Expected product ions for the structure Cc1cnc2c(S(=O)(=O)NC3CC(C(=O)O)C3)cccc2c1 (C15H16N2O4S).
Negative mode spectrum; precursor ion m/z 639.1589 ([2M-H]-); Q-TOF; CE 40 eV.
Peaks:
319.076:100[C15H15N2O4S-] 206.028:23[C10H8NO2S-] 158.061:2
